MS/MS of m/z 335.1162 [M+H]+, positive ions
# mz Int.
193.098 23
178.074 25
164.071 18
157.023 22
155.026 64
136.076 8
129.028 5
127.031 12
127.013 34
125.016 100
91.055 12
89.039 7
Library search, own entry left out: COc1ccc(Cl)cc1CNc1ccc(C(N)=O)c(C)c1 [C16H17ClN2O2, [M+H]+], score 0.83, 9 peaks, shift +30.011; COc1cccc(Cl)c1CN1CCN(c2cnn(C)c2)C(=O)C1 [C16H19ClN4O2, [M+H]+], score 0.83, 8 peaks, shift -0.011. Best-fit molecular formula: C17H19ClN2O3. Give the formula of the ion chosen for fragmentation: C17H20ClN2O3+. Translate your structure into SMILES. c1(OC)ccc(Cl)cc1CNc1cc(C(=O)NC)ccc1OC. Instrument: Bruker timsTOF Pro 2. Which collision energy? 40 eV. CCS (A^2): 176.2.
